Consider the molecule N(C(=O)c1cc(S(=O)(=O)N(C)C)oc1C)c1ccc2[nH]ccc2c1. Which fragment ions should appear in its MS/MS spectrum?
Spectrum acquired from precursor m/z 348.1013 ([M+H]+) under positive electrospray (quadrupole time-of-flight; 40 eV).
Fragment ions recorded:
intense, 30-100%: 124.0766,216.0333 [C8H10NO4S+]. moderate, 5-30%: 82.0665 [C5H8N+],96.0820,109.0293 [C6H5O2+],131.0615 [C8H7N2+],144.9963 [C5H5O3S+],152.0715,168.0753,183.0924 [C12H11N2+],211.0871 [C13H11N2O+],238.0745 [C14H10N2O2+]. faint, 0-5%: 97.0294,133.0772 [C8H9N2+],159.0561 [C9H7N2O+],193.0766 [C13H9N2+].
CCS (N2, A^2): 189.5
